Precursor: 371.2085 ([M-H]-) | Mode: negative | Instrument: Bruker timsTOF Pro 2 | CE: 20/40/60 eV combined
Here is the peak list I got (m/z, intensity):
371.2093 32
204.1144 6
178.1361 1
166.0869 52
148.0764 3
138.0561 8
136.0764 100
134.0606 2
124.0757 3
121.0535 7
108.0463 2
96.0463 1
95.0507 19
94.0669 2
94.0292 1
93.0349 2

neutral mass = 372.2161
precursor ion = C20H27N4O3-
fragments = 166.0869 C9H12NO2-; 136.0764 C8H10NO-; 95.0507 C6H7O-
formula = C20H28N4O3
rdbe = 9
groups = urea; morpholine; furan; pyrazole
smiles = C1OCCN(C(=O)Nc2cn(C)nc2C2CCCCC2)C1c1ccc(C)o1
